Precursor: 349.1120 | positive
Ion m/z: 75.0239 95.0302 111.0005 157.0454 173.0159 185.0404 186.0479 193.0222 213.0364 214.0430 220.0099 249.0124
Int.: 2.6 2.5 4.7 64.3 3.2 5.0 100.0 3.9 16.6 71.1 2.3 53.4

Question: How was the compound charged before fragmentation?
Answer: [M+H]+
Question: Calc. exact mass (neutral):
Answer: 348.1041
Question: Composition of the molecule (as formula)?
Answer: C18H18ClFN2O2
Question: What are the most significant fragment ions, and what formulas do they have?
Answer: 249.0124 C13H7ClFO2+; 213.0364 C13H6FO2+; 157.0454 C11H6F+
Question: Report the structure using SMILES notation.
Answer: O(c1ccc(F)cc1)c1ccc(Cl)cc1C(=O)N1CCC(CN)C1
Question: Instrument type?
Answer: Bruker timsTOF Pro 2
Question: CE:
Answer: 60 eV
Question: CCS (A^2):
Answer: 181.2
